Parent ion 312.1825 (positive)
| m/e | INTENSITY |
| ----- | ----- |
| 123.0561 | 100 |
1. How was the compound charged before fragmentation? [M+H]+
2. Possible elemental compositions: C14H22FN5O2 (-1.7 ppm), C17H21N5O (+2.0 ppm), C9H25N7O3S (+4.1 ppm), C14H27F2NO2S (+7.0 ppm), C10H26N5O4P (+9.6 ppm); 21 CHNOPSFCl formulas within 10 ppm
3. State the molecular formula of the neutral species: C17H21N5O
4. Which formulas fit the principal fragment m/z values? 123.0561 C6H7N2O+
5. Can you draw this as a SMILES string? CC(C)(C)n1c(NC(=O)c2cnn(C)c2C)nc2ccccc21
6. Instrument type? Bruker timsTOF Pro 2
7. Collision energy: 40 eV
8. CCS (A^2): 174.8
